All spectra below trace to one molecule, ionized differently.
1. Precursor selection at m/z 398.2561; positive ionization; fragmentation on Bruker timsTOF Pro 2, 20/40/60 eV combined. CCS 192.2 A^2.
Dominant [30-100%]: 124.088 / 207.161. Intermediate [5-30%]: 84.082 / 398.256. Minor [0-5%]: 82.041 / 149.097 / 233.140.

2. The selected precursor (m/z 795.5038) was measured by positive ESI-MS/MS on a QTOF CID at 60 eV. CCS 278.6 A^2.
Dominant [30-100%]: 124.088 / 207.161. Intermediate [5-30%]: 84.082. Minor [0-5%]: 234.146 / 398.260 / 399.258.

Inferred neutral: 397.2488 from 398.2561 as [M+H]+, 397.2483 from 795.5038 as [2M+H]+
FORMULA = C22H31N5O2
FRAGMENTS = from the [M+H]+ precursor, 233.140 C12H17N4O+, 207.161 C11H19N4+, 124.088 C6H10N3+, 84.082 C5H10N+
SMILES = COc1ccc(C)cc1CCNC(=O)N1CCCCC1c1nnc2n1CCCC2
